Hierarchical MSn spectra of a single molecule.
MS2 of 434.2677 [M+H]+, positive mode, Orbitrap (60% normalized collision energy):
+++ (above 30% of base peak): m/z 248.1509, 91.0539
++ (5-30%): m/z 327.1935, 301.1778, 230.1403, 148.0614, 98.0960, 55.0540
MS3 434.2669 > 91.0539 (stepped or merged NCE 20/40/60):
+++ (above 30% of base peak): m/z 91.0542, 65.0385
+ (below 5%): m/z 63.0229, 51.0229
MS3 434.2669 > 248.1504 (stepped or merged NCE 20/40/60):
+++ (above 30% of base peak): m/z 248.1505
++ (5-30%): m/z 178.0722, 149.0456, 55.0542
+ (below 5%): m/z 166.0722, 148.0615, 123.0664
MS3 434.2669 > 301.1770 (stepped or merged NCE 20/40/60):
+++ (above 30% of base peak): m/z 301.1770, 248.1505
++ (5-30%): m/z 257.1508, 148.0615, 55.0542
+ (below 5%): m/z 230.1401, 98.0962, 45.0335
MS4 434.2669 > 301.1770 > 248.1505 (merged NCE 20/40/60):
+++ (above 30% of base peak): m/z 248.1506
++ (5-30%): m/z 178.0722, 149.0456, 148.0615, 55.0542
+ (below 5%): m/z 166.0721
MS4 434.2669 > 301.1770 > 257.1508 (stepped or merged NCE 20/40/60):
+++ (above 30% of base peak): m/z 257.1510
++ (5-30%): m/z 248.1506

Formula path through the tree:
C24H32N7O+ -(C17H25N7O)-> C7H7+
C24H32N7O+ -(C9H11N)-> C15H21N6O+ -(C3H3N)-> C12H18N5O+
C24H32N7O+ -(C9H11N)-> C15H21N6O+ -(C2H4O)-> C13H17N6+
- what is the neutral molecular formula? C24H31N7O
- Annotated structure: CC1CCN(c2nc(C(=O)N3CCN(Cc4ccccc4)CC3)nc3c2cnn3C)CC1
